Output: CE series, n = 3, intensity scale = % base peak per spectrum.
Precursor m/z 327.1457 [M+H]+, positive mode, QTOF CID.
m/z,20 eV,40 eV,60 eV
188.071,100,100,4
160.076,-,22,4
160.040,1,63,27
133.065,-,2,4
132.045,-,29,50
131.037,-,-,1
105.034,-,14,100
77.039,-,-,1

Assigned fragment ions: 188.071 C11H10NO2+, 160.076 C10H10NO+, 160.040 C9H6NO2+, 132.045 C8H6NO+. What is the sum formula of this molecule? C17H18N4O3. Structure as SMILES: CCOc1ccc2cc(C(=O)NCc3nnc(C4CC4)o3)[nH]c2c1.
